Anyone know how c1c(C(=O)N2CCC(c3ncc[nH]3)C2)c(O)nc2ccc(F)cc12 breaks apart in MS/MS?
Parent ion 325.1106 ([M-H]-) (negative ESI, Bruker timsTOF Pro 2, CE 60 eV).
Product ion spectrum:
93.046 (31) C5H5N2-
107.062 (23) C6H7N2-
133.033 (22) C8H4FN-
134.041 (36) C8H5FN-
134.072 (8) C7H8N3-
136.088 (29) C7H10N3-
142.029 (7) C9H4NO-
162.036 (100) C9H5FNO-
Collision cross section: 174.4
